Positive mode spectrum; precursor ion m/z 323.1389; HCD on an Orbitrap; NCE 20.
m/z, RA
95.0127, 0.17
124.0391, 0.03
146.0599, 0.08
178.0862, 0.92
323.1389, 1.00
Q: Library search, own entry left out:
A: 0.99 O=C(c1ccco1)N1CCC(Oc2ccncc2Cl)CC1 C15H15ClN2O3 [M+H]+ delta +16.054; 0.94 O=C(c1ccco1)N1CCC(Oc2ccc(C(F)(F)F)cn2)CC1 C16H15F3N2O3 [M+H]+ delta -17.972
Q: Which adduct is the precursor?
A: [M+H]+
Q: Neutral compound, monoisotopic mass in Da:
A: 322.1317
Q: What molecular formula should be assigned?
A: C19H18N2O3
Q: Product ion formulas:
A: 178.0862 C10H12NO2+, 146.0599 C9H8NO+, 95.0127 C5H3O2+
Q: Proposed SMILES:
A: O=C(c1ccoc1)N1CCC(Oc2cccc3cccnc23)CC1
